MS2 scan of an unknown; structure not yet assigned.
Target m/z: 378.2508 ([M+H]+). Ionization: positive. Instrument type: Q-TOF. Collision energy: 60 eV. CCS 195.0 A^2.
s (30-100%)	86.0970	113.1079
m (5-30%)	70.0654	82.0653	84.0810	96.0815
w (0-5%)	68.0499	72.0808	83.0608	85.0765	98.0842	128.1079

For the [M+H]+ case the neutral comes to 378.2508 - 1.0073 = 377.2435 Da.
Taking C19H31N5O3 from the 20 candidates at 10 ppm (+2.2 ppm error, RDBE 7).
Given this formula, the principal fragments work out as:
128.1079 C7H14NO+, loss of C12H18N4O2
113.1079 C6H13N2+, loss of C13H19N3O3
96.0815 C6H10N+, loss of C13H22N4O3
86.0970 C5H12N+, loss of C14H20N4O3; leucine/isoleucine immonium
84.0810 C5H10N+, loss of C14H22N4O3
82.0653 C5H8N+, loss of C14H24N4O3
70.0654 C4H8N+, loss of C15H24N4O3
The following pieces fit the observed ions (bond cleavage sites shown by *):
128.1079 *C(CC(C)C)NC(C)=O
113.1079 *CN1CCCN(*)CC1
86.0970 *NC(*)CC(C)C
84.0810 *NC(*)CC(C)C
Annotation: CC(=O)NC(CC(C)C)C(=O)N1CCCN(Cc2noc(C3CC3)n2)CC1, C19H31N5O3
